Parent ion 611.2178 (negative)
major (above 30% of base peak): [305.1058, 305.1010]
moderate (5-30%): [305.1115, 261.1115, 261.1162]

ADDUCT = [2M-H]-
FORMULA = C17H14N4O2
FRAGMENTS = 305.1058 C17H13N4O2-, 261.1162 C16H13N4-
RDBE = 13
SMILES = Cn1nccc1C=Cc1nc(-c2ccccc2)ncc1C(=O)O
INSTRUMENT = Bruker timsTOF Pro 2
COLLISION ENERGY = 20 eV
CCS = 240.5
